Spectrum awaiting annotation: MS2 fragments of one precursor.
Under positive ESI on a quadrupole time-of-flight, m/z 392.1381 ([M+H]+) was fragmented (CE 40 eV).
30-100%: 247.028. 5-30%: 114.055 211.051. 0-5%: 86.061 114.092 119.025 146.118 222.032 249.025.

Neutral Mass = 391.1299
Precursor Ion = C19H23ClN3O4+
Fragments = 247.028 C12H8ClN2O2+, 211.051 C12H7N2O2+, 114.055 C5H8NO2+
Formula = C19H22ClN3O4
Rdbe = 10
Groups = methoxy; urea; benzene ring; pyridine; morpholine; aryl chloride
Smiles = COCCC1COCCN1C(=O)Nc1ccnc(Oc2ccccc2Cl)c1
